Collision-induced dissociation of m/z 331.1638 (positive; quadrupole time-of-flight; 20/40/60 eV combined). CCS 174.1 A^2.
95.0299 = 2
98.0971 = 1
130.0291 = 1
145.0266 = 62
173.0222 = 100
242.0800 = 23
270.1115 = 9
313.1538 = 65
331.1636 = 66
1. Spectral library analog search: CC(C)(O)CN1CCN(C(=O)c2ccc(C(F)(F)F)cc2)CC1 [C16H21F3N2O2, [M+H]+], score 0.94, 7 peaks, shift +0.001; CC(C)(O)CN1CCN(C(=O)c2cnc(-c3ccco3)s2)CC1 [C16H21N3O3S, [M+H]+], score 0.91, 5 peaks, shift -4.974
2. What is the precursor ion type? [M+H]+
3. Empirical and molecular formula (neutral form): C16H21F3N2O2
4. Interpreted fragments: 313.1538 C16H20F3N2O+, 173.0222 C8H4F3O+, 145.0266 C7H4F3+
5. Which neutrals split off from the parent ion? H2O (water) to 313.1538
6. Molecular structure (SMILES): CC(C)(O)CN1CCN(C(=O)c2ccccc2C(F)(F)F)CC1
